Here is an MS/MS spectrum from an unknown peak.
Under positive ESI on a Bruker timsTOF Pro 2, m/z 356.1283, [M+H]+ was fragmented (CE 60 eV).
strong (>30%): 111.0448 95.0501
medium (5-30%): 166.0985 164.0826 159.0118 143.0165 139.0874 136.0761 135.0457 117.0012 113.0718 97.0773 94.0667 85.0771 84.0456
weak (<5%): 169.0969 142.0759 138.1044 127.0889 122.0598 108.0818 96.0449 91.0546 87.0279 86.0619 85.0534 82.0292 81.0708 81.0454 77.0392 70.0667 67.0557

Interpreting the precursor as [M+H]+ gives M = 356.1283 - 1.0073, i.e. 355.1210 Da.
Elemental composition C15H21N3O5S (+2.3 ppm, RDBE 7), picked from 81 formulas within 10 ppm.
Candidate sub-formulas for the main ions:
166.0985 C8H12N3O+, loss of C7H10O4S
164.0826 C8H10N3O+, loss of C7H12O4S
159.0118 C6H7O3S+, loss of C9H15N3O2
143.0165 C6H7O2S+, loss of C9H15N3O3
139.0874 C7H11N2O+, loss of C8H11NO4S
113.0718 C5H9N2O+, loss of C10H13NO4S
95.0501 C6H7O+, loss of C9H15N3O4S
Substructure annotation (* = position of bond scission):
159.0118 *S(=O)(=O)c1cc(C)oc1C
139.0874 *CC(*)c1nnc(C(C)C)o1
113.0718 *c1nnc(C(C)C)o1
95.0501 *c1cc(C)oc1C
Answer: C15H21N3O5S, Cc1cc(S(=O)(=O)N2CCOC(c3nnc(C(C)C)o3)C2)c(C)o1
